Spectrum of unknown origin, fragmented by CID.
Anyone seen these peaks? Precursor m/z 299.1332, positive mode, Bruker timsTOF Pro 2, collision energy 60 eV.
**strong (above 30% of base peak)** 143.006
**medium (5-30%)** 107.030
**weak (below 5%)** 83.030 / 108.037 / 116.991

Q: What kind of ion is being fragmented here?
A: [M+H]+
Q: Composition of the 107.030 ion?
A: C7H4F+
Q: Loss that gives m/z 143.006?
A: C8H16N2O
Q: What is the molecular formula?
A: C15H20ClFN2O
Q: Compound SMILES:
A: CC(Cc1ccc(F)cc1Cl)NCC(=O)NCC1CC1
